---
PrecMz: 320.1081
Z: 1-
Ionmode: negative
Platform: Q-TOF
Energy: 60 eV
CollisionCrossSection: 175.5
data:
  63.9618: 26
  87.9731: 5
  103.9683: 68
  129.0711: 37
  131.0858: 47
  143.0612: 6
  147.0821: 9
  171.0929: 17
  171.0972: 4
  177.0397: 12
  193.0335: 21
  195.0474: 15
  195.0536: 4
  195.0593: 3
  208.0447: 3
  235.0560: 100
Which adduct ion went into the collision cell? [M-H]-. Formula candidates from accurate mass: C15H19N3O3S (+2.1 ppm), C10H14F3N7O2 (-2.3 ppm), C14H21ClFNO4 (+3.3 ppm), C10H17F2N7OS (-9.2 ppm); 52 CHNOPSFCl formulas within 10 ppm. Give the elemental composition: C15H19N3O3S. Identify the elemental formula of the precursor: C15H18N3O3S-. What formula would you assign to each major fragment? 208.0447 C10H10NO2S-; 195.0474 C10H11O2S-; 193.0335 C10H9O2S-; 177.0397 C10H9OS-; 131.0858 C10H11-; 129.0711 C10H9-; 63.9618 O2S-. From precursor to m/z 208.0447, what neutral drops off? C5H8N2O. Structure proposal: CCCc1nnc(NS(=O)(=O)c2cccc3c2CCCC3)o1.
